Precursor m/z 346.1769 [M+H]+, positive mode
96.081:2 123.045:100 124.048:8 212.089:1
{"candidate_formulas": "C11H23N9O2S (+0.2 ppm), C15H24FN3O5 (-1.1 ppm), C18H23N3O4 (+2.2 ppm), C12H28ClN3O6 (+8.6 ppm); 47 CHNOPSFCl formulas within 10 ppm", "formula": "C18H23N3O4", "groups": "amide, alcohol, piperidine, furan", "smiles": "Cc1coc(C)c1C(=O)N1CCCC(O)(Cc2nc(C3CC3)no2)C1", "instrument": "Bruker timsTOF Pro 2", "collision_energy": "40 eV", "ccs": "179.6"}
